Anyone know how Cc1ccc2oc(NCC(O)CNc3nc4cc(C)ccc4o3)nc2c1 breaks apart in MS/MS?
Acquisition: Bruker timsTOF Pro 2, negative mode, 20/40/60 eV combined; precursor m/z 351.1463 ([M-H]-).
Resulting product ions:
Peak m/z	I(rel) %
122.062	34
146.050	19
147.057	85
148.040	26
187.087	11
202.099	26
308.141	100
351.147	23
Collision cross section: 192.2
